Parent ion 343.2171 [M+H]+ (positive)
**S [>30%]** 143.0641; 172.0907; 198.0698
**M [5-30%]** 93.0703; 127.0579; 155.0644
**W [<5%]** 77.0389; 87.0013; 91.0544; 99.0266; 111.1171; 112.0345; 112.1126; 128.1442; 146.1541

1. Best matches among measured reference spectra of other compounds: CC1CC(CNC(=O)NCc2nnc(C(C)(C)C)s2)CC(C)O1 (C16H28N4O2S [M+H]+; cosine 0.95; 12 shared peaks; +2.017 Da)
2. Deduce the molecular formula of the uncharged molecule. C16H30N4O2S
3. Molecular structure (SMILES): CC(C)C(O)C(C)(C)CNC(=O)NCc1nnc(C(C)(C)C)s1
4. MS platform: Bruker timsTOF Pro 2
5. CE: 40 eV
6. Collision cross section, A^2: 187.4
